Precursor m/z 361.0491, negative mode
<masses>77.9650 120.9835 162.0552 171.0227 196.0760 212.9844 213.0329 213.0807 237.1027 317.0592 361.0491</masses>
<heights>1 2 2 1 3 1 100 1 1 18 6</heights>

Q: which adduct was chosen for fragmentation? [M-H]-
Candidate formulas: C9H16F6N2O2S2 (+1.8 ppm), C16H14N2O6S (-2.4 ppm), C12H17ClF2O8 (-4.5 ppm); 78 CHNOPSFCl formulas within 5 ppm
Neutral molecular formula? C16H14N2O6S
Calculated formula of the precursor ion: C16H13N2O6S-
Which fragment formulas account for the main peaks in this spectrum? 317.0592 C15H13N2O4S-; 213.0329 C8H9N2O3S-
Which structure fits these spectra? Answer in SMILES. c1(S(=O)(=O)NC(C)=O)ccc(NC(=O)c2ccccc2C(=O)O)cc1
Name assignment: Phthalylsulfacetamide
Instrument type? Orbitrap ID-X
Which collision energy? NCE 15
